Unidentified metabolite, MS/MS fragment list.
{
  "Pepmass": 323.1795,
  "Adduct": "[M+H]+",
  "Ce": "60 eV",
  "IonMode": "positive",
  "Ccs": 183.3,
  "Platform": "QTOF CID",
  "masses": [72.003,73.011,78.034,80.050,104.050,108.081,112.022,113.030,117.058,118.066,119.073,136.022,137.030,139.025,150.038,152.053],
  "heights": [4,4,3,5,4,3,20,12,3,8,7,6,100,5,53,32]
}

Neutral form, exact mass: 322.1715
Give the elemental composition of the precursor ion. C17H27N2O2S+
Formula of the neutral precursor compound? C17H26N2O2S
Substructures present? amide, thiazole
Compound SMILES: Cc1csc(C(NC(=O)COC2CCCC(C)C2)C2CC2)n1
